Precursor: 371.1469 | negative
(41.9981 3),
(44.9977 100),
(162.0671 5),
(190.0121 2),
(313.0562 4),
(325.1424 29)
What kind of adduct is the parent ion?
[M+HCOO]-
Possible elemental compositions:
C16H18N6O2 (-1.3 ppm), C14H27ClO6 (-2.8 ppm), C11H21F3N6S (-4.1 ppm); 24 CHNOPSFCl formulas within 5 ppm
So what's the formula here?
C16H18N6O2
Which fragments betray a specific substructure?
41.9981 = cyanate
Groups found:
amide, pyridine, piperazine, pyrimidine
Give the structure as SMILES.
Cc1ncncc1C(=O)N1CCN(c2ncccc2C(N)=O)CC1
MS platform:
Orbitrap ID-X
CE:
NCE 20
